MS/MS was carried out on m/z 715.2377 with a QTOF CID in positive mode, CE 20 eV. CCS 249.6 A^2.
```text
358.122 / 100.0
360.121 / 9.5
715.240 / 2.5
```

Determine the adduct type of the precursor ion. [2M+H]+
Monoisotopic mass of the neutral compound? 357.1147
Candidate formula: C18H19N3O3S
Calculated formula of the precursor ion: C36H39N6O6S2+
Hydrogen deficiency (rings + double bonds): 11
